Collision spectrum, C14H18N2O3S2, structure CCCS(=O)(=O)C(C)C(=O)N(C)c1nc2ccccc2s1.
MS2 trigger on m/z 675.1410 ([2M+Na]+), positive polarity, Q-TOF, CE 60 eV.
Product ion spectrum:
185.0253	100
186.0236	3
187.0307	7
191.0636	3
219.0594	13
CCS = 259.8
